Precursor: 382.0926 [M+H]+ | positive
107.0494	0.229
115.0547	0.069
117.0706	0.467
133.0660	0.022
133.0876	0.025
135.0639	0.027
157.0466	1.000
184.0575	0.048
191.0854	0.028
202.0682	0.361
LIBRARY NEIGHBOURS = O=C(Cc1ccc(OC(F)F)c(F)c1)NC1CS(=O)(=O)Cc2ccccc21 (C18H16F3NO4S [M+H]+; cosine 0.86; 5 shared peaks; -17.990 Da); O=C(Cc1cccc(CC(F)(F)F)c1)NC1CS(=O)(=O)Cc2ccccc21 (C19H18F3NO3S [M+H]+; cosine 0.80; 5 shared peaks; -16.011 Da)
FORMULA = C18H17F2NO4S
FRAGMENTS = 157.0466 C8H7F2O+, 115.0547 C9H7+, 107.0494 C7H7O+
SMILES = O=C(Cc1ccc(OC(F)F)cc1)NC1CS(=O)(=O)Cc2ccccc21
INSTRUMENT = Bruker timsTOF Pro 2
COLLISION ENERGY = 40 eV
CCS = 186.5
